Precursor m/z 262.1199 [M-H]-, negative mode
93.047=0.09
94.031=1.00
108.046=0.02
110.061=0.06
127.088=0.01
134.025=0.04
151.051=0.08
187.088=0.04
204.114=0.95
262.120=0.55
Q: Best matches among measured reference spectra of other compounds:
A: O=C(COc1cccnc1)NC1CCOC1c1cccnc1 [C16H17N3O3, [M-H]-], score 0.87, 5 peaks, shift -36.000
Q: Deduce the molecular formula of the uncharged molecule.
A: C13H17N3O3
Q: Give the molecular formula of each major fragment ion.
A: 204.114 C11H14N3O-; 94.031 C5H4NO-; 93.047 C5H5N2-
Q: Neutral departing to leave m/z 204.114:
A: C2H2O2
Q: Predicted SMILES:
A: CC1NC(=O)CCC1NC(=O)COc1cccnc1
Q: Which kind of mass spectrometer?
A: Bruker timsTOF Pro 2
Q: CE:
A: 20 eV
Q: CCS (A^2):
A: 161.7
